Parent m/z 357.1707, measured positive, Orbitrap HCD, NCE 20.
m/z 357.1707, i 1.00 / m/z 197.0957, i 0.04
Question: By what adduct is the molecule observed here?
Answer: [M+H]+
Question: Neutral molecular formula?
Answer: C22H20N4O
Question: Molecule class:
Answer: Benzenoids > Benzene and substituted derivatives > Diphenylethers
Question: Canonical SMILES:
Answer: Nc1ccc2ncnc(NCCc3ccc(Oc4ccccc4)cc3)c2c1
